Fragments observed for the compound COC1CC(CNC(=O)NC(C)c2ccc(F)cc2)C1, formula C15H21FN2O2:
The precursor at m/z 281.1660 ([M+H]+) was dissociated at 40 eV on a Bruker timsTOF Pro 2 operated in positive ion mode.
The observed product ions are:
Small [<5%]: m/z 65.039; 121.078
Medium [5-30%]: m/z 67.054; 77.038
Large [>30%]: m/z 84.081; 103.055; 123.061
Ion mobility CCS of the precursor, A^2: 162.7
